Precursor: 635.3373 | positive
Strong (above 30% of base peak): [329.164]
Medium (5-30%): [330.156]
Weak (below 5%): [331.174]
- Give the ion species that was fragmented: [2M+Na]+
- Assigned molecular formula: C17H23FN2O2
- Fragment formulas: 329.164 C17H23FN2NaO2+
- Instrument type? Bruker timsTOF Pro 2
- Energy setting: 20 eV
- CCS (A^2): 248.1
